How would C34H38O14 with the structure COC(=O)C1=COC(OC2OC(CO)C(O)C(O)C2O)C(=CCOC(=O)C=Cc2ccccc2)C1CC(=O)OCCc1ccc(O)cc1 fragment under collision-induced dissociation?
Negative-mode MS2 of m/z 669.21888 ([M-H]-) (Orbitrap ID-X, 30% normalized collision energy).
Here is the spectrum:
+++ (> 30 %): [147.04514 [C9H7O2-], 291.08599 [C15H15O6-]]
++ (5–30 %): [59.01368 [C2H3O2-], 101.02440 [C4H5O3-], 127.04007 [C6H7O3-], 151.07641 [C9H11O2-], 179.03477 [C9H7O4-], 195.06577 [C10H11O4-], 215.07060 [C13H11O3-], 315.12218 [C18H19O5-], 405.13240 [C24H21O6-]]
+ (≤ 5 %): [89.02432 [C3H5O3-], 111.00867 [C5H3O3-], 163.03996 [C9H7O3-], 221.04428, 327.08583 [C18H15O6-], 359.11130]
